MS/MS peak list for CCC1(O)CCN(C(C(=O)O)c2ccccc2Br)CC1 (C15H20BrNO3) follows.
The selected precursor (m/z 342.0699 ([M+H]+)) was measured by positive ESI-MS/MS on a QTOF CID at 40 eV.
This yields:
<mass>70.0654 82.0652 96.0812 112.1125 128.1077 134.0368 168.9655 195.9762 212.9536 241.9809 296.0648</mass>
<RelativeIntensity>4 9 3 19 3 100 3 7 4 3 6</RelativeIntensity>
